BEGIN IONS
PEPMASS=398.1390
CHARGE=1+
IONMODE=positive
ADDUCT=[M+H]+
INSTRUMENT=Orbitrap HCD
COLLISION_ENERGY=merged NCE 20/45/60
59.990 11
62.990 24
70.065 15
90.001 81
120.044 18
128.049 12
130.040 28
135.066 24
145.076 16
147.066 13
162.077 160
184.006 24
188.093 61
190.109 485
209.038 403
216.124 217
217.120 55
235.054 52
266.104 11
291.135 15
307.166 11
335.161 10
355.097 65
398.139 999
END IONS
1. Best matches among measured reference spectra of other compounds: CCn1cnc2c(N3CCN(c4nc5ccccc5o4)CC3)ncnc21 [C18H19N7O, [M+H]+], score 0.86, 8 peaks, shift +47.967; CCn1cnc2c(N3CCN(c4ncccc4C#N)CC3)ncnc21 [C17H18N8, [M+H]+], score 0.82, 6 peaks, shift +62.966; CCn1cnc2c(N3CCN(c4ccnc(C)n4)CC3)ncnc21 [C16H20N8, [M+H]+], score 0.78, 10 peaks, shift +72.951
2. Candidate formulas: C18H19N7O2S (-0.9 ppm), C13H19F4N7OS (+2.3 ppm), C15H25FNO8P (+3.9 ppm), C14H28Cl2F3N3S (-4.0 ppm), C20H19F4NO3 (+4.1 ppm); 67 CHNOPSFCl formulas within 5 ppm
3. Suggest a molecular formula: C18H19N7O2S
4. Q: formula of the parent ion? C18H20N7O2S+
5. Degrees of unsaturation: 13
6. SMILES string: CCn1cnc2c(N3CCN(C4=NS(=O)(=O)c5ccccc54)CC3)ncnc21
